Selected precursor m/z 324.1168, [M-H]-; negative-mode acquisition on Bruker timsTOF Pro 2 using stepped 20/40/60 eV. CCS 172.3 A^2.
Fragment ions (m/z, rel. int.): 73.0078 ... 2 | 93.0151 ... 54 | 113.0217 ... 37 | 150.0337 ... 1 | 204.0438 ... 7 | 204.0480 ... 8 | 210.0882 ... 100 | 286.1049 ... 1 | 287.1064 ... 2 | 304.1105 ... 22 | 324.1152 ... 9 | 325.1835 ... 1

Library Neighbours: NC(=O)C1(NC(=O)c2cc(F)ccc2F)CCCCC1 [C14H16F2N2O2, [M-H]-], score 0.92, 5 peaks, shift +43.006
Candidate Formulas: C15H17F2N3O3 (+0.9 ppm), C10H20F5N3OS (-2.0 ppm), C18H16FN3O2 (+4.4 ppm); 46 CHNOPSFCl formulas within 10 ppm
Formula: C15H17F2N3O3
Fragments: 304.1105 C15H15FN3O3-; 210.0882 C9H12N3O3-; 113.0217 C6H3F2-; 93.0151 C6H2F-
Rdbe: 8
Groups: amide, lactam, benzene ring, piperazine, aryl fluoride
Smiles: O=C1CN(C(=O)CCCNC(=O)c2ccc(F)cc2F)CCN1
